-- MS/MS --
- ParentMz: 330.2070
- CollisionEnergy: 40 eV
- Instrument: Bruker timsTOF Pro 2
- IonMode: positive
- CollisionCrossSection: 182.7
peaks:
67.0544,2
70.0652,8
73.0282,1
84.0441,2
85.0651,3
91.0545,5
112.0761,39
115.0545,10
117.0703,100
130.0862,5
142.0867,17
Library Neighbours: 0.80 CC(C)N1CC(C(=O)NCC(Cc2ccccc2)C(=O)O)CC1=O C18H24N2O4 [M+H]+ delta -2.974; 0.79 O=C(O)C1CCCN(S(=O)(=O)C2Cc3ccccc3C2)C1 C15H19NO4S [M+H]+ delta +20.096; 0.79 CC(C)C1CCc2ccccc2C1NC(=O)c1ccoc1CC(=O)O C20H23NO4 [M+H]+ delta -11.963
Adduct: [M+H]+
Candidate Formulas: C20H27NO3 (+1.9 ppm), C15H27F4NO2 (+5.9 ppm), C18H26F3NO (+9.3 ppm); 18 CHNOPSFCl formulas within 10 ppm
Formula: C20H27NO3
Fragments: 142.0867 C7H12NO2+, 117.0703 C9H9+, 115.0545 C9H7+, 112.0761 C6H10NO+, 70.0652 C4H8N+
Diagnostic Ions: 91.0545 = benzyl/tropylium
Rdbe: 8
Groups: amide; benzene ring
Smiles: O=C(CCOC1CCOCC1)N(C1CC1)C1CCc2ccccc21
